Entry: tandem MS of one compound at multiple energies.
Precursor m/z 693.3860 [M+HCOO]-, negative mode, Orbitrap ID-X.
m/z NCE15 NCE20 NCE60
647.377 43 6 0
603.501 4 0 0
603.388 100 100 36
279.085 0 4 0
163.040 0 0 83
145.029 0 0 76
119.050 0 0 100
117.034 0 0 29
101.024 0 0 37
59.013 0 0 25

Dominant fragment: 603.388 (C35H55O8-) at low energy, 119.050 (C8H7O-) at high energy.
Q: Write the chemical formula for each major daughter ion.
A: 603.388 C35H55O8-, 163.040 C9H7O3-, 145.029 C9H5O2-, 119.050 C8H7O-, 117.034 C8H5O-, 101.024 C4H5O3-, 59.013 C2H3O2-
Q: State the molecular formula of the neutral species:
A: C36H56O10
Q: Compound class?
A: Prenol lipids / Terpene glycosides
Q: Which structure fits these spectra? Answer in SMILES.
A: CC1CCC2(C(=O)O)CCC3(C(=O)O)C(=CCC4C5(C)CCC(OC6OC(CO)C(O)C(O)C6O)C(C)(C)C5CCC43C)C2C1C
Q: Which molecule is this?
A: Quinovic acid 3-O-beta-D-glucoside
